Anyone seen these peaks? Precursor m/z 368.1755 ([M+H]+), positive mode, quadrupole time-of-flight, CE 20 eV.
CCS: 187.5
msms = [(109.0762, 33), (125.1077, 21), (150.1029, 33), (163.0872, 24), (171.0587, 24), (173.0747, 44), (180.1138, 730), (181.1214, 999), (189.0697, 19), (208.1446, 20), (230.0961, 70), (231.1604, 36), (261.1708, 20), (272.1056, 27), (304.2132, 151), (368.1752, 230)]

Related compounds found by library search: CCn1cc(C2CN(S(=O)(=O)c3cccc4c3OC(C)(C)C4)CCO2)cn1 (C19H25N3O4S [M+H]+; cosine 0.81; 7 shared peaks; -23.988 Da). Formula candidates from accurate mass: C16H25N5O3S (+1.1 ppm), C14H27F2N5S2 (+1.7 ppm), C13H23F6N3O2 (-3.3 ppm), C13H29N5O3S2 (-8.1 ppm), C15H24F3N3O4 (-10.0 ppm); 58 CHNOPSFCl formulas within 10 ppm. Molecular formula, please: C16H25N5O3S. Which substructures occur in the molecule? sulfonamide; morpholine; imidazole; pyrazole. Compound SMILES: CCn1cc(C2CN(S(=O)(=O)c3cn(CC(C)C)cn3)CCO2)cn1.
